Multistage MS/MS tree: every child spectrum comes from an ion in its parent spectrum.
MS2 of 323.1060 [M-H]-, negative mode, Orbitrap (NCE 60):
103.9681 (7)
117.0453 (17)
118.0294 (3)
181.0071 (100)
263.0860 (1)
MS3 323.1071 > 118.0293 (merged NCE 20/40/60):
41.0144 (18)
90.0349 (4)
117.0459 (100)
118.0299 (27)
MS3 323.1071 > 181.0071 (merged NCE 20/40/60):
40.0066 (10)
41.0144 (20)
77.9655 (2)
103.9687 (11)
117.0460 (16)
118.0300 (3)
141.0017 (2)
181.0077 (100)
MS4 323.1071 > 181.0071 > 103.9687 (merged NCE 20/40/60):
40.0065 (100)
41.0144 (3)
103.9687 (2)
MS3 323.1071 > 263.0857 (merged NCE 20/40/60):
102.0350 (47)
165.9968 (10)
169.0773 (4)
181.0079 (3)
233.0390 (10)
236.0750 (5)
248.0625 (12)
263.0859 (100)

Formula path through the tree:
C15H19N2O4S- -(C8H14O2)-> C7H5N2O2S-
C15H19N2O4S- -(C2H4O2)-> C13H15N2O2S-
{"formula": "C15H20N2O4S", "smiles": "CC(C)(C)CC(CC(=O)O)NS(=O)(=O)c1ccccc1C#N"}
